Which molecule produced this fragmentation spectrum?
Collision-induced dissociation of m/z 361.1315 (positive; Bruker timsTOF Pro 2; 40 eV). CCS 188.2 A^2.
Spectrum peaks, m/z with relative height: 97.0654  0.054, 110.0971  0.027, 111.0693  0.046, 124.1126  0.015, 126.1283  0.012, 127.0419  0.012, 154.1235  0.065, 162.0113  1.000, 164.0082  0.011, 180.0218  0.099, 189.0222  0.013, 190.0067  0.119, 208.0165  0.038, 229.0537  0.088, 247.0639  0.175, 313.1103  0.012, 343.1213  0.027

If [M+H]+ is correct, the neutral compound is 361.1315 - 1.0073 = 360.1242 Da.
Taking C19H21ClN2O3 from the 97 candidates at 10 ppm (+0.4 ppm error, RDBE 10).
Reading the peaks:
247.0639 C13H12ClN2O+, loss of C6H10O2
229.0537 C13H10ClN2+, loss of C6H12O3
190.0067 C10H5ClNO+, loss of C9H17NO2
162.0113 C9H5ClN+, loss of C10H17NO3
154.1235 C9H16NO+, loss of C10H6ClNO2
111.0693 C6H9NO+, loss of C13H13ClNO2
97.0654 C6H9O+, loss of C13H13ClN2O2
Everything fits CC1CN(C(=O)c2ccc3ccc(Cl)cc3n2)CC2(CCOCC2)O1, a C19H21ClN2O3 molecule.
